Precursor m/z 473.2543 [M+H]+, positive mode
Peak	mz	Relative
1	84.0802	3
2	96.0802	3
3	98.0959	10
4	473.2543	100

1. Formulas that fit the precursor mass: C20H42ClFN4OS2 (-0.5 ppm), C28H32N4O3 (-0.9 ppm), C14H37N10O4PS (+2.7 ppm); 78 CHNOPSFCl formulas within 5 ppm
2. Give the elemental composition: C28H32N4O3
3. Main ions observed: 98.0959 C6H12N+
4. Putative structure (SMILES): C1=CCOCc2cc(ccc2OCCN2CCCC2)Nc2nccc(n2)-c2cccc(c2)COC1
5. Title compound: Pacritinib
6. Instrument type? Orbitrap ID-X
7. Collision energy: NCE 20
